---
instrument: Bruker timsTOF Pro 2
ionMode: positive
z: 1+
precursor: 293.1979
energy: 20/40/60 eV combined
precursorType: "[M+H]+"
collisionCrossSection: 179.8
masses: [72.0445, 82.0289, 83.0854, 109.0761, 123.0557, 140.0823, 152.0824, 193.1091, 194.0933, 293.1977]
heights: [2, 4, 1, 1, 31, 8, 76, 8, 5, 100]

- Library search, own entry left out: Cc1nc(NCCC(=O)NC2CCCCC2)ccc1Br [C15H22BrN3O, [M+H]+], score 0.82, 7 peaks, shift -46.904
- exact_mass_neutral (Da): 292.1899
- Formula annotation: C15H24N4O2
- Top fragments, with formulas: 194.0933 C9H12N3O2+, 193.1091 C9H13N4O+, 152.0824 C7H10N3O+, 140.0823 C6H10N3O+, 123.0557 C6H7N2O+
- Single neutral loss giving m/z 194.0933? C6H13N
- Compound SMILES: COc1nc(C)cc(NCCC(=O)NC2CCCCC2)n1
